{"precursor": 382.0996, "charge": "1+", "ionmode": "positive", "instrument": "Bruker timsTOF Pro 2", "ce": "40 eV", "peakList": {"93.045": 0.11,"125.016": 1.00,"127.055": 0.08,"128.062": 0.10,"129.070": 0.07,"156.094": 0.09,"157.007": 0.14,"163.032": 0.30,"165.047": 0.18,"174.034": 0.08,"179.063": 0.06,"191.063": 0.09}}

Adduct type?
[M+H]+
Molecule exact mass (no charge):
381.0914
Which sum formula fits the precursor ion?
C17H21ClN3O3S+
Which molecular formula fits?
C17H20ClN3O3S
Detected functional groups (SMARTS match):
sulfonamide; benzene ring; pyridine; aryl chloride
Annotation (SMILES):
NS(=O)(=O)c1cccnc1NCC1(c2ccc(Cl)cc2)CCOCC1
